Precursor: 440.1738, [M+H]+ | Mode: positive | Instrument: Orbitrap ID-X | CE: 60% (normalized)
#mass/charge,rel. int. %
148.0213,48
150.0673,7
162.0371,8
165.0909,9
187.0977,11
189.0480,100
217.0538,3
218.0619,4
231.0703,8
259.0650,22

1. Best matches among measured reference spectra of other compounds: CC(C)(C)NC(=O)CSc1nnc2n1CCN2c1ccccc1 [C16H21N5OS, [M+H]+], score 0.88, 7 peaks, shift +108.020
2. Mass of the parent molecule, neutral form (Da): 439.1678
3. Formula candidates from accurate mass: C13H31ClFN5O6S (-0.5 ppm), C15H19F6N9 (-0.5 ppm), C22H25N5O3S (-2.9 ppm), C24H29Cl2F2N (+4.6 ppm); 86 CHNOPSFCl formulas within 5 ppm
4. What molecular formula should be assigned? C22H25N5O3S
5. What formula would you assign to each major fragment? 259.0650 C12H11N4OS+, 231.0703 C11H11N4S+, 218.0619 C10H10N4S+, 187.0977 C10H11N4+, 165.0909 C10H13O2+
6. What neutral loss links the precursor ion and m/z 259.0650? C10H15NO2
7. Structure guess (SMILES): COc1ccc(CCNC(=O)CSc2nnc3n2CCN3c2ccccc2)cc1OC
